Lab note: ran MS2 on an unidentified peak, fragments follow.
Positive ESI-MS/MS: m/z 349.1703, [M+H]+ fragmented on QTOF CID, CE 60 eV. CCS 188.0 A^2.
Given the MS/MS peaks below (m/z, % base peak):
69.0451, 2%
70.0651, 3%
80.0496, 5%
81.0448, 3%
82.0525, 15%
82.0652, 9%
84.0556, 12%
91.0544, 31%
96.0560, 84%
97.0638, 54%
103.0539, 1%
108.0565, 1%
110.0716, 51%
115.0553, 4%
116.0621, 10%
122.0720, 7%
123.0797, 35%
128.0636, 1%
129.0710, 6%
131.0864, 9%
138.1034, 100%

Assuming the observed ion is [M+H]+, M is 349.1703 - 1.0073 = 348.1630 Da.
Elemental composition C17H24N4O2S (+2.9 ppm, RDBE 8), picked from 55 formulas within 10 ppm.
Interpretation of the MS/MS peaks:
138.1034 C7H12N3+, loss of C10H13NO2S
131.0864 C10H11+, loss of C7H14N4O2S
129.0710 C10H9+, loss of C7H16N4O2S
122.0720 C6H8N3+, loss of C11H17NO2S
116.0621 C9H8+, loss of C8H17N4O2S
115.0553 C9H7+, loss of C8H18N4O2S
96.0560 C4H6N3+, loss of C13H19NO2S
91.0544 C7H7+, loss of C10H18N4O2S; benzyl/tropylium
84.0556 C3H6N3+, loss of C14H19NO2S
Formula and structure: C17H24N4O2S; Cc1nnc(C(NS(=O)(=O)c2ccc3c(c2)CCCC3)C(C)C)[nH]1
